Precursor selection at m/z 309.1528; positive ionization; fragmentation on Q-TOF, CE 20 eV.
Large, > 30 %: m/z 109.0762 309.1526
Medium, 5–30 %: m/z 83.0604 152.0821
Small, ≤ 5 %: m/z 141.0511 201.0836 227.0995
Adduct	[M+H]+
Formula	C15H18F2N4O
Smiles	O=C(NC(C)c1cnn(C)c1)NC(C)c1ccc(F)cc1F
